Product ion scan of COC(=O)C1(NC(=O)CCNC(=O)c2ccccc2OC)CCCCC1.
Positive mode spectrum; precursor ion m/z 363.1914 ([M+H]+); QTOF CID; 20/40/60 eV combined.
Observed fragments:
77.039; 9 (C6H5+),
92.026; 2 (C6H4O+),
98.097; 7 (C6H12N+),
135.045; 100 (C8H7O2+),
152.071; 3 (C8H10NO2+),
164.071; 5 (C9H10NO2+),
206.082; 55 (C11H12NO3+),
303.170; 5 (C17H23N2O3+),
331.165; 5 (C18H23N2O4+),
363.190; 2 (C19H27N2O5+)
Ion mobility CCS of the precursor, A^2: 192.6
